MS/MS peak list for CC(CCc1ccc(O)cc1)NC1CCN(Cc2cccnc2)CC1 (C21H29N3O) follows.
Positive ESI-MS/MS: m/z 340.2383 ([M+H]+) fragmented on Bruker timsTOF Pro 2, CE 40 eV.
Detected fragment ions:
strong (>30%): 92.050 [C6H6N+] 175.124 [C11H15N2+]
medium (5-30%): 107.050 [C7H7O+]
weak (<5%): 94.065 [C6H8N+] 121.076 [C7H9N2+] 132.081 [C9H10N+] 146.098 [C10H12N+] 192.138 [C12H18NO+]
CCS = 176.8
